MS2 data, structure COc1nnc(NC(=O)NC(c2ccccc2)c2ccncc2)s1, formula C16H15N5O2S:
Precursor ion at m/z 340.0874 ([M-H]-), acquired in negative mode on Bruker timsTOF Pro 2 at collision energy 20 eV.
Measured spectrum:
+ <5%: 115.992 [C2H2N3OS-]. ++ 5-30%: 97.982 [C2N3S-] / 209.072 [C13H9N2O-] / 251.094 / 276.090 / 308.062 [C15H10N5OS-] / 340.088 [C16H14N5O2S-]. +++ >30%: 130.008 [C3H4N3OS-].
CCS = 187.5
